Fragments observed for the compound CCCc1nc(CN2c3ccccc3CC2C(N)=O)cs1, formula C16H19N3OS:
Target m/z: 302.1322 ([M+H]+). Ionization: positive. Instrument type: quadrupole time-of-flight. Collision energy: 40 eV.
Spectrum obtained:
Ion m/z | 70.065 | 70.995 | 118.066 | 125.030 | 130.065 | 140.053 | 257.111
relative abundance | 3 | 29 | 3 | 6 | 2 | 100 | 5
Collision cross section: 168.2
